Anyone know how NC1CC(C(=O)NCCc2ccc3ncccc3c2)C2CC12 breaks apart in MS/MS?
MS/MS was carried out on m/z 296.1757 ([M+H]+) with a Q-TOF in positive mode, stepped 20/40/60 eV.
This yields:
W, up to 5%: [81.0697 / 143.0733 / 181.0762]
M, 5 to 30%: [128.0623 / 129.0687 / 154.0656 / 155.0721 / 173.1076 / 279.1496 / 296.1761]
S, over 30%: [156.0813 / 199.0871]
CCS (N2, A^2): 163.3
